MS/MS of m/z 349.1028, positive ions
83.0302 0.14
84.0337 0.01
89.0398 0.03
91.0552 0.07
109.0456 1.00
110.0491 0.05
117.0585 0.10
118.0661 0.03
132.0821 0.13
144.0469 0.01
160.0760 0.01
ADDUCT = [M+H]+
FORMULA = C17H17FN2O3S
PRECURSOR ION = C17H18FN2O3S+
GROUPS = lactam, sulfonamide, benzene ring, aryl fluoride
SMILES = O=C1Cc2ccccc2N1CCNS(=O)(=O)Cc1cccc(F)c1
INSTRUMENT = Bruker timsTOF Pro 2
COLLISION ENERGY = 60 eV
CCS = 175.5
